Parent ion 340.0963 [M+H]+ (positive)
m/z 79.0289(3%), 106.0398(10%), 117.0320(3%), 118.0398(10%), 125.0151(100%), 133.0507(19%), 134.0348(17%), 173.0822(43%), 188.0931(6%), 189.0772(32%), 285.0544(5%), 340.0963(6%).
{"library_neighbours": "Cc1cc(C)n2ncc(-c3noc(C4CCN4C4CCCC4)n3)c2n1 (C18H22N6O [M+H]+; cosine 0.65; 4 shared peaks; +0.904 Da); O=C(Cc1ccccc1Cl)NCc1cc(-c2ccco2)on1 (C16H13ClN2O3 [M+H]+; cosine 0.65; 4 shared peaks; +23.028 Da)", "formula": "C17H14ClN5O", "groups": "benzene ring, pyridine, aryl chloride", "smiles": "CCc1nnc2ccc(-c3noc(Cc4cccc(Cl)c4)n3)cn12", "name": "5-[(3-CHLOROPHENYL)METHYL]-3-{3-ETHYL-[1,2,4]TRIAZOLO[4,3-A]PYRIDIN-6-YL}-1,2,4-OXADIAZOLE", "instrument": "Orbitrap ID-X", "collision_energy": "NCE 60"}
